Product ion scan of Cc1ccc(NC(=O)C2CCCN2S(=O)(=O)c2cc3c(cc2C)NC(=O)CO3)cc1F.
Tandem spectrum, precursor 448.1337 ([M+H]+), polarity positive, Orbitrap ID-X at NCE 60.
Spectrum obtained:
70.065|44.2(C4H8N+) 106.065|11.3(C7H8N+) 117.070|10.7 134.060|100.0(C8H8NO+) 138.000|7.5 162.054|75.2(C9H8NO2+) 178.050|61.4 180.065|25.6 190.061|25.2 226.017|10.6(C9H8NO4S+)
